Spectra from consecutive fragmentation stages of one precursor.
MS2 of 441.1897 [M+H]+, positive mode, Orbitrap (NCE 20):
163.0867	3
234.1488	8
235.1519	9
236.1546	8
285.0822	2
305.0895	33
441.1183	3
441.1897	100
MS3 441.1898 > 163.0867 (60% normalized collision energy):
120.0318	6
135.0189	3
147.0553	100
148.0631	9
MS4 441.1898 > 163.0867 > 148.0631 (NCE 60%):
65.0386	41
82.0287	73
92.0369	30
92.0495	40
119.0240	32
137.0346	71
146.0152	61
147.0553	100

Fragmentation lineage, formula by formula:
C24H24F3N4O+ -(C15H13F3N2)-> C9H11N2O+ -(CH3)-> C8H8N2O+
{"formula": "C24H23F3N4O", "smiles": "CC(C)c1ccc(NC(=O)c2c(-c3cc(F)ccc3F)ccnc2N2CCC(F)C2)cn1", "name": "Nav1.1 activator 1"}
